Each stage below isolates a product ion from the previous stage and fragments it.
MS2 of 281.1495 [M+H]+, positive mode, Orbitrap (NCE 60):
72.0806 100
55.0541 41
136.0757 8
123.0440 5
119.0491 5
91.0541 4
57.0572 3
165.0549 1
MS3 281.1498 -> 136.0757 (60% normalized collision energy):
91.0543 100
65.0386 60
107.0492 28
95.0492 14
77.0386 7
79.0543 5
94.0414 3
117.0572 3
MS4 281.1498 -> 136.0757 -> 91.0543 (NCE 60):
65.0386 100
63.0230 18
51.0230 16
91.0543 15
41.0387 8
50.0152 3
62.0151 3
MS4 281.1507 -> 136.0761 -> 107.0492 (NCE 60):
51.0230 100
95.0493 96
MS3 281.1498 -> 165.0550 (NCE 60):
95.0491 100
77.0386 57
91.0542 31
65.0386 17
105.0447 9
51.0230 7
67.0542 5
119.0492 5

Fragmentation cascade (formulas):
C14H21N2O4+ -(C6H11NO3)-> C8H10NO+ -(CH3NO)-> C7H7+
C14H21N2O4+ -(C6H11NO3)-> C8H10NO+ -(CH3N)-> C7H7O+
C14H21N2O4+ -(C5H12N2O)-> C9H9O3+
Formula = C14H20N2O4
Class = Amino acids, peptides, and analogues
Name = Val-Tyr
Smiles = CC(C)C(N)C(=O)NC(Cc1ccc(O)cc1)C(=O)O
